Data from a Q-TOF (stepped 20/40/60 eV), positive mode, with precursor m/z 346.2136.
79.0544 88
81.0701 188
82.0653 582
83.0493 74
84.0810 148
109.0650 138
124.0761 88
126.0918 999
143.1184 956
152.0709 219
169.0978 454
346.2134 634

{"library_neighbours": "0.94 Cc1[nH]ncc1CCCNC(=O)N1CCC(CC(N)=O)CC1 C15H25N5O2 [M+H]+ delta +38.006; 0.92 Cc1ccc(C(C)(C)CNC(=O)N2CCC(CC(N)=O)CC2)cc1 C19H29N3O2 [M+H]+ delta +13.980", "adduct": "[M+H]+", "formula": "C19H27N3O3", "fragments": "143.1184 C7H15N2O+, 126.0918 C7H12NO+, 82.0653 C5H8N+", "smiles": "NC(=O)CC1CCN(C(=O)NC2CCCC2Oc2ccccc2)CC1"}
